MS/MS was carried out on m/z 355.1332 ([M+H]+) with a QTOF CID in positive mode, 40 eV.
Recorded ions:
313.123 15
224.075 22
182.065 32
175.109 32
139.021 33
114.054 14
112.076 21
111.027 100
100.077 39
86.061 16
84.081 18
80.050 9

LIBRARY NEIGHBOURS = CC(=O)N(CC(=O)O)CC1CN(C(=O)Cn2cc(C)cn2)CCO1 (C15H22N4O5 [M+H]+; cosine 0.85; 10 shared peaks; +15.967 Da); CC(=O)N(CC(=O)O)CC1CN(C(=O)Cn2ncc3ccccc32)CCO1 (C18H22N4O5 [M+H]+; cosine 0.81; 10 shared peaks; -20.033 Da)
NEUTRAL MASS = 354.1249
FORMULA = C16H22N2O5S
DIAGNOSTIC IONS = 100.077 = methylene-morpholinium
GROUPS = carboxylic acid; amide; morpholine; thiophene
SMILES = CC(=O)N(CC(=O)O)CC1CN(C(=O)Cc2ccc(C)s2)CCO1
